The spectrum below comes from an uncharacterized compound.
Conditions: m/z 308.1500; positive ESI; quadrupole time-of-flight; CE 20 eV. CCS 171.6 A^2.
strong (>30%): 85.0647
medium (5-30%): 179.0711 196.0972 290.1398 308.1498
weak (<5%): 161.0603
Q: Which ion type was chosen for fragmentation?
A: [M+H]+
Q: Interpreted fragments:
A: 290.1398 C16H20NO4+, 196.0972 C10H14NO3+, 179.0711 C10H11O3+, 161.0603 C10H9O2+, 85.0647 C5H9O+
Q: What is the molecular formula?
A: C16H21NO5
Q: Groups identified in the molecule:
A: carboxylic acid; amide; methoxy; benzene ring
Q: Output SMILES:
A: COc1cc(C(=O)O)ccc1CCNC(=O)C1(C)CCCO1
